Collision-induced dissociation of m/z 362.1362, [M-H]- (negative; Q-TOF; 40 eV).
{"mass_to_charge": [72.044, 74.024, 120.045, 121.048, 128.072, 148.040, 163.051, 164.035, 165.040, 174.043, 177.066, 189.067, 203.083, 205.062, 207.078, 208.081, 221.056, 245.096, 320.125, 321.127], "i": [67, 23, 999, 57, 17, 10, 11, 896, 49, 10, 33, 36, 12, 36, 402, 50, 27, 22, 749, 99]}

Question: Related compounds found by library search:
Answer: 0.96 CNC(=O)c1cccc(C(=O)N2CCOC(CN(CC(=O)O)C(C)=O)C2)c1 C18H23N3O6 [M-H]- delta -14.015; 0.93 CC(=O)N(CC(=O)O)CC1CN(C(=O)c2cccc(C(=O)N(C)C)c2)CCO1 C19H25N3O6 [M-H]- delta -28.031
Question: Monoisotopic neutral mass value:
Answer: 363.1430
Question: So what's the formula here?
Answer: C17H21N3O6
Question: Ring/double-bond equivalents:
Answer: 9
Question: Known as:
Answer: 2-(N-{[4-(3-carbamoylbenzoyl)morpholin-2-yl]methyl}acetamido)acetic acid
Question: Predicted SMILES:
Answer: c1cc(C(N)=O)cc(C(=O)N2CCOC(CN(CC(=O)O)C(C)=O)C2)c1
